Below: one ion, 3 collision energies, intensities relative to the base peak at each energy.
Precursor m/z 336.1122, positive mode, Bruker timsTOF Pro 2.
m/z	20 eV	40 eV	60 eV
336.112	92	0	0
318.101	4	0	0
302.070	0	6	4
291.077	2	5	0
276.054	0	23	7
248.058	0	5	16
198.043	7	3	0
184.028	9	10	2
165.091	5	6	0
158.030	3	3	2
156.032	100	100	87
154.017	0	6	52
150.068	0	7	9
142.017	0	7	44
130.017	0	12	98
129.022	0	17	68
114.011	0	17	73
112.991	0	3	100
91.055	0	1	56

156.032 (C6H7ClN3+) is most intense at low collision energy but is overtaken by 112.991 (C4H2ClN2+) at high collision energy.
- What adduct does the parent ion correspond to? [M+H]+
- What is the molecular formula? C16H18ClN3O3
- What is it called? 4-(5-chloropyrimidin-2-yl)-2-(3,4-dimethoxyphenyl)morpholine
- Predicted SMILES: c1(Cl)cnc(N2CCOC(c3ccc(OC)c(OC)c3)C2)nc1
